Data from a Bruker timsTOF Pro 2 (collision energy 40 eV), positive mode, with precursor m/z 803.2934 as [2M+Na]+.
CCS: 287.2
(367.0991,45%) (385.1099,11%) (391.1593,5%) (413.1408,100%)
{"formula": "C19H20F2N4O3"}
